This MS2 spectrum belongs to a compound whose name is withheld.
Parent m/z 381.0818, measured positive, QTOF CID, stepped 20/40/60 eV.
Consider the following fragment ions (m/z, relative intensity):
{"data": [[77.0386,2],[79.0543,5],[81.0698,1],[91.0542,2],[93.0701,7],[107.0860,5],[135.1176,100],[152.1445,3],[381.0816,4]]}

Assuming [M+H]+, what neutral mass results? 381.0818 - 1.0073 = 380.0745 Da.
Allowing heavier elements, C17H21BrN2O3 fits at +2.5 ppm (RDBE 8).
Going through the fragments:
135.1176 C10H15+, loss of C7H7BrN2O3
107.0860 C8H11+, loss of C9H11BrN2O3
93.0701 C7H9+, loss of C10H13BrN2O3
79.0543 C6H7+, loss of C11H15BrN2O3
Explained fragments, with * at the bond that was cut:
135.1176 *C12CC3CC(CC(C3)C1)C2
Answer: C17H21BrN2O3, O=C(CNC(=O)c1ccc(Br)o1)NC12CC3CC(CC(C3)C1)C2
